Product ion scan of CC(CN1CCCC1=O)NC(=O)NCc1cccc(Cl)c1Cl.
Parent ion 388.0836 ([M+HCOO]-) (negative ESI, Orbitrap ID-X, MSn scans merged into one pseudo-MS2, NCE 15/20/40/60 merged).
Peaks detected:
44.998 [100%] 167.094 [27%] 98.036 [16%] 342.078 [7%] [C15H18Cl2N3O2-] 137.083 [5%]
41.998 [5%] [CNO-] 388.083 [3%] 80.025 [3%] 41.014 [2%] [CHN2-]
